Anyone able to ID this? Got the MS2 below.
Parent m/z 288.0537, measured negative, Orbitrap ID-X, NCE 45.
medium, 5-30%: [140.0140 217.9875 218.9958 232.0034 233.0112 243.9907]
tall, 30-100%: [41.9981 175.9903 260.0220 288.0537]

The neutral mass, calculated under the [M-H]- assumption, is 288.0537 + 1.0073 = 289.0610 Da.
Even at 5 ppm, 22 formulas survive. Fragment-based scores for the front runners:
C13H12N3O3P -2.3 ppm, 100%
C14H12ClN3O2 -2.9 ppm, 100%
C6H14Cl2FN7O -3.9 ppm, 98%
The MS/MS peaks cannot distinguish C14H12ClN3O2 from C13H12N3O3P. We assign C14H12ClN3O2 (-2.9 ppm error, RDBE 10).
What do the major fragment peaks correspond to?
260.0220 C12H7ClN3O2-, loss of ethylene (C2H4)
243.9907 C11H3ClN3O2-, loss of C3H8
233.0112 C11H6ClN2O2-, loss of C3H5N
232.0034 C11H5ClN2O2-, loss of C3H6N
218.9958 C10H4ClN2O2-, loss of C4H7N
217.9875 C10H3ClN2O2-, loss of C4H8N
41.9981 CNO-, loss of C13H11ClN2O; cyanate
Pieces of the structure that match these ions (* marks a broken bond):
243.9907 *NC(*)c1nc(=O)c2oc3ccc(Cl)cc3c2[nH]1
233.0112 *C(*)c1nc(=O)c2oc3ccc(Cl)cc3c2[nH]1
232.0034 *C(*)c1nc(=O)c2oc3ccc(Cl)cc3c2[nH]1
218.9958 *c1nc(=O)c2oc3ccc(Cl)cc3c2[nH]1
Any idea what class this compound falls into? Benzofurans
Annotation: O=c1nc(C2CCCN2)[nH]c2c1oc1ccc(Cl)cc12, C14H12ClN3O2
